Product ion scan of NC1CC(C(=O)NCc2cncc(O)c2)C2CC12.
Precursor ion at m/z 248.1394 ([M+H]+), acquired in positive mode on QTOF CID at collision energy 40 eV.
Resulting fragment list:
strong (>30%): 108.045 [C6H6NO+]
medium (5-30%): 151.051 [C7H7N2O2+] 80.050 [C5H6N+]
weak (<5%): 125.071 [C6H9N2O+] 81.071 [C6H9+] 79.055 [C6H7+]
CCS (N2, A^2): 164.9
